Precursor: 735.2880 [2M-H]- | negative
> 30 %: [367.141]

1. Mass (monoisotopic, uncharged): 368.1485
2. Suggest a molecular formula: C19H20N4O4
3. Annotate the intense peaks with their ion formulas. 367.141 C19H19N4O4-
4. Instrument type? Bruker timsTOF Pro 2
5. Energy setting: 20 eV
6. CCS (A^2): 271.6
